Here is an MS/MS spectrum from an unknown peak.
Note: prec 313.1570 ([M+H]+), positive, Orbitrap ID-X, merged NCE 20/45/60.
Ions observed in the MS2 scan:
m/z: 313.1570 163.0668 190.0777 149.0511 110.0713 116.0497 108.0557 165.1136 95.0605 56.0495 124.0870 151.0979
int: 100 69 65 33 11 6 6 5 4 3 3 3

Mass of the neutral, [M+H]+ basis: 313.1570 - 1.0073 = 312.1497 Da
Got 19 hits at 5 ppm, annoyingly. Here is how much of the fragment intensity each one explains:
C9H25N6O2PS 0.0 ppm, 41%
C16H17FN6 -0.5 ppm, 100%
C15H21FN2O4 +3.8 ppm, 55%
C13H18F2N6O -4.1 ppm, 100%
Coverage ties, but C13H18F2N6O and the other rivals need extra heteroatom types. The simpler C16H17FN6 is right (-0.5 ppm; RDBE 11).
Fragments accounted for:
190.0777 C10H9FN3+, loss of C6H9N3
165.1136 C8H13N4+, loss of C8H5FN2
149.0511 C8H6FN2+, loss of C8H12N4
110.0713 C5H8N3+, loss of C11H10FN3
108.0557 C5H6N3+, loss of C11H12FN3
95.0605 C5H7N2+, loss of C11H11FN4
With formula C16H17FN6, the structure that explains the spectrum is Cn1cc(N2CCN(c3ncnc4c(F)cccc34)CC2)cn1.
